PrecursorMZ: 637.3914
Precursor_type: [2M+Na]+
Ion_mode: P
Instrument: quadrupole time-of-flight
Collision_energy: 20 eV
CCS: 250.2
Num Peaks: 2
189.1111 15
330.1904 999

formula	C15H25N5O2
smiles	C1CC(O)(CCNC(=O)NCc2cc(C)nc(N(C)C)n2)C1
